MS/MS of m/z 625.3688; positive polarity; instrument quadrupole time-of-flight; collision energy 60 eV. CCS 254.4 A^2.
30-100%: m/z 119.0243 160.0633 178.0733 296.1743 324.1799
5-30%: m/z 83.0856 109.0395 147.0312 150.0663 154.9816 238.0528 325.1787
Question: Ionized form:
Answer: [2M+Na]+
Question: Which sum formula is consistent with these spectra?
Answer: C16H23N5O
Question: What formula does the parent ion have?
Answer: C32H46N10NaO2+
Question: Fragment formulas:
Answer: 324.1799 C16H23N5NaO+; 178.0733 C7H8N5O+; 160.0633 C7H6N5+; 147.0312 C6H3N4O+; 83.0856 C6H11+
Question: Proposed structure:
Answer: CN(C(=O)c1ccc2[nH]nnc2n1)C1CCCC1C(C)(C)C
